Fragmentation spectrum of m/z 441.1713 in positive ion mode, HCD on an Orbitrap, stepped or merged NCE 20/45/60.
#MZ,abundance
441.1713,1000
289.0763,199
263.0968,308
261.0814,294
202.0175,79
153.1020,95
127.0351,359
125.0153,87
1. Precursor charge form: [M+Na]+
2. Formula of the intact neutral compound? C21H24F2N4O3
3. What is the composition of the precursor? C21H24F2N4NaO3+
4. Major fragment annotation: 263.0968 C12H14F2N2NaO+; 261.0814 C12H12F2N2NaO+; 153.1020 C8H13N2O+; 127.0351 C7H5F2+
5. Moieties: lactam, urea, benzene ring, aryl fluoride
6. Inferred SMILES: O=C(NCc1noc2c1CCCC2)NC1CCCN(Cc2ccc(F)cc2F)C1=O
